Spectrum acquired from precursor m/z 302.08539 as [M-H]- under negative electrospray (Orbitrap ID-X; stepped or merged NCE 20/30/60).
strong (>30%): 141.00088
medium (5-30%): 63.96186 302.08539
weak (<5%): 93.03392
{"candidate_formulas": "C16H17NO3S (-0.8 ppm), C10H16F3NO6 (-1.0 ppm), C11H17F4NO2S (+3.5 ppm); 24 CHNOPSFCl formulas within 5 ppm", "formula": "C16H17NO3S", "precursor_ion": "C16H16NO3S-", "smiles": "Cc1ccccc1NC(=O)CCS(=O)(=O)c1ccccc1"}
